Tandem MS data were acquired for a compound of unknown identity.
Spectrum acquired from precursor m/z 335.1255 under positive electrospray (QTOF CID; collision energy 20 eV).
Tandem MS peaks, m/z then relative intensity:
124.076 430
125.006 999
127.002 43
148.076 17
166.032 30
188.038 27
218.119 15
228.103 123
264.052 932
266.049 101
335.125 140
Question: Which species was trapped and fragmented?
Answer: [M+H]+
Question: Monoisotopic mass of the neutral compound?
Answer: 334.1174
Question: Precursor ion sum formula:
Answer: C17H23N2OS2+
Question: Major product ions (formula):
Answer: 264.052 C13H14NOS2+, 125.006 C6H5OS+
Question: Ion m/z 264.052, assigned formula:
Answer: C13H14NOS2+
Question: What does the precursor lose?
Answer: C4H9N (pyrrolidine) to 264.052
Question: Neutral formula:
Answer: C17H22N2OS2
Question: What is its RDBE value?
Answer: 8
Question: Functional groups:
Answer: amide; tertiary amine; pyrrolidine; thiophene
Question: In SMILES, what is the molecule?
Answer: Cc1ccc(C(=O)NC(C)C(c2cccs2)N2CCCC2)s1
